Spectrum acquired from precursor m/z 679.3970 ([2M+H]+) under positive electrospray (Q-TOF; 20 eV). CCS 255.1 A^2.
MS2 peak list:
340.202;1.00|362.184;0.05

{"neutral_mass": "339.1947", "formula": "C20H25N3O2"}
